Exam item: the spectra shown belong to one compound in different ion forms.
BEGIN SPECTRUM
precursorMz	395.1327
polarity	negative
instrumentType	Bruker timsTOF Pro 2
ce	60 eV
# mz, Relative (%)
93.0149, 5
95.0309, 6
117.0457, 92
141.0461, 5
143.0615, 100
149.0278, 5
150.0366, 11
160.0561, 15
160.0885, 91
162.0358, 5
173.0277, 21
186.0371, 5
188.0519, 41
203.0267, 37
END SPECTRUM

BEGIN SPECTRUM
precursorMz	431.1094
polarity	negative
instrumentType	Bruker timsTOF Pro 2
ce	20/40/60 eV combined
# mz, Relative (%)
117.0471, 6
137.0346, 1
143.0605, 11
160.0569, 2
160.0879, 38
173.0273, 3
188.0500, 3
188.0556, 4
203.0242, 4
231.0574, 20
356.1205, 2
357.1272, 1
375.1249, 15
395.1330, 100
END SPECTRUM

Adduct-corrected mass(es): 396.1400 from 395.1327 as [M-H]-, 396.1400 from 431.1094 as [M+Cl]-.
formula	C21H18F2N4O2
fragments	from the [M+Cl]- precursor, 395.1330 C21H17F2N4O2-, 375.1249 C21H16FN4O2-, 231.0574 C12H8FN2O2-, 160.0879 C9H10N3-, 143.0605 C9H7N2-
smiles	CC(NC(=O)CCc1ncc(-c2c(F)cccc2F)o1)c1nc2ccccc2[nH]1
